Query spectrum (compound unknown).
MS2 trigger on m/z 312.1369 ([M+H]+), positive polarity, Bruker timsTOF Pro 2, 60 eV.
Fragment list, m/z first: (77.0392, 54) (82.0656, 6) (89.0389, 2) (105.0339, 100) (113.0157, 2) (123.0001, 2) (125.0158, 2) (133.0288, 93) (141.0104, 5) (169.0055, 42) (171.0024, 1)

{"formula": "C16H22ClNO3", "smiles": "c1cc(CN2CCC(C)(OCC)CC2)c(Cl)c(C(=O)O)c1"}
